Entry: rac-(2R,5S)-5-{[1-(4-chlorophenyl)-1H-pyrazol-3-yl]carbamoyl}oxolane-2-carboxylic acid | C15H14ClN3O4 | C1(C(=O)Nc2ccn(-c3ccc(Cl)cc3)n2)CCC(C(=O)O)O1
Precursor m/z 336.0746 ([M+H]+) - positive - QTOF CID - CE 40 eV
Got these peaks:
**high** 194.0486 [C9H9ClN3+] 220.0279 [C10H7ClN3O+] 244.0636 [C13H11ClN3+] 262.0744 [C13H13ClN3O+]
**mid** 69.0345 [C4H5O+] 87.0445 [C4H7O2+] 132.0687 142.0530 [C9H6N2+] 153.0216 159.0791 167.0370 177.0216 [C9H6ClN2+] 179.0377 [C9H8ClN2+] 193.0403 [C12H5N2O+] 204.0337 [C10H7ClN3+] 206.0485 [C10H9ClN3+] 246.0433 [C12H9ClN3O+] 272.0590 [C14H11ClN3O+] 290.0695 [C14H13ClN3O2+]
**low** 234.0795 [C12H13ClN3+]
